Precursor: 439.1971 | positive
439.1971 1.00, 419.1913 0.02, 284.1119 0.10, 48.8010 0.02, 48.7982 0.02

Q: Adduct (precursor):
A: [M+H]+
Q: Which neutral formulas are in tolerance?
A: C19H22F4N8 (-1.2 ppm), C14H31ClF3N6O2P (+2.6 ppm), C16H32ClN6O4P (-3.0 ppm), C20H27FN4O6 (-3.7 ppm); 88 CHNOPSFCl formulas within 5 ppm
Q: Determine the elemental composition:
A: C19H22F4N8
Q: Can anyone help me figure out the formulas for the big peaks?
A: 284.1119 C12H13F3N5+
Q: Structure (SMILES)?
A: CCc1ncnc(N(C)CC2CCN(c3ccc4nnc(C(F)(F)F)n4n3)CC2)c1F
Q: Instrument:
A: Orbitrap ID-X
Q: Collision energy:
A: NCE 20
